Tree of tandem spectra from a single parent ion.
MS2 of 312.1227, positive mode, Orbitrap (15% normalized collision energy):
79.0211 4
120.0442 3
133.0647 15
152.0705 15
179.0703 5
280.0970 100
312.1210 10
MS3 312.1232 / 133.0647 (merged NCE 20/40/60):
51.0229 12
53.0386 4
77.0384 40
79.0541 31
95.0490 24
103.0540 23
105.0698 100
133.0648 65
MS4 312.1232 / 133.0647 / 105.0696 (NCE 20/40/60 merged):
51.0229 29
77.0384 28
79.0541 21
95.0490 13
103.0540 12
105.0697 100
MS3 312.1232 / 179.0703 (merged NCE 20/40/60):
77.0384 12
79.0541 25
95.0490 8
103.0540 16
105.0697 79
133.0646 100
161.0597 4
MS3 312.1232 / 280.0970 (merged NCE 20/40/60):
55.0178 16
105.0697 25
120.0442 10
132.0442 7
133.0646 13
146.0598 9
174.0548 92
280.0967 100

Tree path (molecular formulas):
C18H18NO4+, minus C9H9NO3 gives C9H9O+, minus CO gives C8H9+
C18H18NO4+, minus CH4O gives C17H14NO3+
- Which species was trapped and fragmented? [M+H]+
- Provide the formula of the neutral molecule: C18H17NO4
- Which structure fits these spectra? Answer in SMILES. COC(=O)c1ccccc1NC(=O)C1COc2ccccc2C1
